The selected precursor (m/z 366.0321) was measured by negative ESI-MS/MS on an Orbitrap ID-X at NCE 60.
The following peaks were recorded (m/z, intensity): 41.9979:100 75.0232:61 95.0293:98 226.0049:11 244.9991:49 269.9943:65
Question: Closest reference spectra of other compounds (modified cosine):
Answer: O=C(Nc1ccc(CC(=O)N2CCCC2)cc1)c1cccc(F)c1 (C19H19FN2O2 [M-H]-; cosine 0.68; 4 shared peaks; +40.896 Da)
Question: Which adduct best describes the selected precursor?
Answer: [M-H]-
Question: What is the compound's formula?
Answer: C20H11ClFNO3
Question: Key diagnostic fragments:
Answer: 41.9979 = cyanate
Question: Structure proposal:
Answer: O=C(Nc1ccc2c(=O)c3cccc(Cl)c3oc2c1)c1cccc(F)c1
